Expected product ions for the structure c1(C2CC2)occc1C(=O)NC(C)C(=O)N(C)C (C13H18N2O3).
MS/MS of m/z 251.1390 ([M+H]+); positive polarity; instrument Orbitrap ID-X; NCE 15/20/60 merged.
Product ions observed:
46.0651 50 C2H8N+
77.0383 5 C6H5+
79.0539 57 C6H7+
95.0488 28 C6H7O+
107.0488 90 C7H7O+
135.0440 100 C8H7O2+
178.0863 39 C10H12NO2+
206.0812 79 C11H12NO3+
